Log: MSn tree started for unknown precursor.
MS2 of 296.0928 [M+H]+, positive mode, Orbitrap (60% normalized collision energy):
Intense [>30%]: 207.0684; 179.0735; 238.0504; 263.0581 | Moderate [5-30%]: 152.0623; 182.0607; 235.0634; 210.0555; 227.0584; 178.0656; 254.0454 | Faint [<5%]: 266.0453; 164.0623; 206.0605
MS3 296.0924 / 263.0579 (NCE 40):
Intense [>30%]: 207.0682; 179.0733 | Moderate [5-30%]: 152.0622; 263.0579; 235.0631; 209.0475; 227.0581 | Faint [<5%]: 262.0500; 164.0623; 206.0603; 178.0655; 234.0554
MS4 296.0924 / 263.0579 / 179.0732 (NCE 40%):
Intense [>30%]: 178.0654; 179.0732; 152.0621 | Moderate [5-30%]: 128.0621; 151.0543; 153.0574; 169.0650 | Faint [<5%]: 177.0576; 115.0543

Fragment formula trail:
C17H14NO4+, minus CH5O gives C16H9NO3+
1. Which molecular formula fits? C17H13NO4
2. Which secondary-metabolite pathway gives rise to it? Alkaloids; Tyrosine alkaloids
3. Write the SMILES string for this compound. c1ccc2c(c1)cc1c3c(c(OC)c(OC)c(O)c32)C(=O)N1
4. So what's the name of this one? Piperolactam D
